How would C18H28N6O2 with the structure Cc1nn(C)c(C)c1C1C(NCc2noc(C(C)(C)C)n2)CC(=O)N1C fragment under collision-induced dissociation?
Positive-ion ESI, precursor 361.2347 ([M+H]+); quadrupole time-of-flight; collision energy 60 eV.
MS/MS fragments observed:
123.092 | 100;
147.092 | 40;
162.103 | 34;
161.095 | 25;
176.119 | 23;
148.091 | 21;
135.092 | 20;
160.088 | 20;
111.092 | 19;
149.107 | 18;
96.045 | 16;
125.072 | 15;
133.076 | 14;
94.066 | 10;
137.107 | 9;
108.081 | 9
